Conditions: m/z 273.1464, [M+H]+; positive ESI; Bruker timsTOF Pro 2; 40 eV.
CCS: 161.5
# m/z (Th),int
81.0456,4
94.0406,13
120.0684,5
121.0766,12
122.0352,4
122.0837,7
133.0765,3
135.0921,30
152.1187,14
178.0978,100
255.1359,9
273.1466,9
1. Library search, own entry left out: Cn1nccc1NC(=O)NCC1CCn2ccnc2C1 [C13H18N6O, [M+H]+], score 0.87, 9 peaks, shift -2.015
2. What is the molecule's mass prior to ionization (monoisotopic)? 272.1386
3. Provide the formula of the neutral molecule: C13H16N6O
4. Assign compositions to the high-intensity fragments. 178.0978 C9H12N3O+, 152.1187 C8H14N3+, 135.0921 C8H11N2+, 121.0766 C7H9N2+, 94.0406 C4H4N3+
5. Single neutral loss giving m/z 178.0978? C4H5N3
6. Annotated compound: 3-amino-N-({5H,6H,7H,8H-imidazo[1,2-a]pyridin-7-yl}methyl)pyrazine-2-carboxamide
7. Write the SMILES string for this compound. Nc1nccnc1C(=O)NCC1CCn2ccnc2C1
